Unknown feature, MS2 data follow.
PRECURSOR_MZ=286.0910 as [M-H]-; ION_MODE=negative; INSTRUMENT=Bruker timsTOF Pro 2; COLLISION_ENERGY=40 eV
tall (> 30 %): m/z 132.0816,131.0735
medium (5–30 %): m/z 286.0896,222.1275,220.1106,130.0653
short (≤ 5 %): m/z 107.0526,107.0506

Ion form [M-H]-; neutral M computed as 286.0910 + 1.0073 = 287.0983.
Filtering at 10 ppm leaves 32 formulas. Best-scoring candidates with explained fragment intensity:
C8H19ClFN5OS 0.0 ppm, 92%
C7H19FN5O2PS +0.6 ppm, 100%
C16H17NO2S +1.0 ppm, 100%
C13H18FNO3S -3.0 ppm, 100%
Fragment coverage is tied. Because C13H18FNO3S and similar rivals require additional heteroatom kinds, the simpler C16H17NO2S is chosen (+1.0 ppm; RDBE 9).
How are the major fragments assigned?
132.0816 C9H10N-, loss of C7H6O2S
131.0735 C9H9N-, loss of C7H7O2S
130.0653 C9H8N-, loss of C7H8O2S
Fragment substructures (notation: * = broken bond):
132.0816 *Nc1ccc2c(c1)CCC2
131.0735 *Nc1ccc2c(c1)CCC2
130.0653 *Nc1ccc2c(c1)CCC2
This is N-(2,3-dihydro-1H-inden-5-yl)-4-methylbenzene-1-sulfonamide (C16H17NO2S): Cc1ccc(S(=O)(=O)Nc2ccc3c(c2)CCC3)cc1
